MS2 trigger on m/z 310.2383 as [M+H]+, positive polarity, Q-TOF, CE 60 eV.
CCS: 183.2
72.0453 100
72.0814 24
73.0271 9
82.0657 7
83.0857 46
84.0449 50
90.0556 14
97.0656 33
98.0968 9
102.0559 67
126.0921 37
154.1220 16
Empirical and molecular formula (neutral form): C18H31NO3. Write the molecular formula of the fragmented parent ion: C18H32NO3+. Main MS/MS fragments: 126.0921 C7H12NO+, 98.0968 C6H12N+, 97.0656 C6H9O+, 83.0857 C6H11+, 82.0657 C5H8N+, 73.0271 C3H5O2+, 72.0814 C4H10N+. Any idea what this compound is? N-cyclohexyl-N-(cyclopropylmethyl)-3-(oxan-4-yloxy)propanamide. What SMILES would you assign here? O=C(CCOC1CCOCC1)N(CC1CC1)C1CCCCC1.
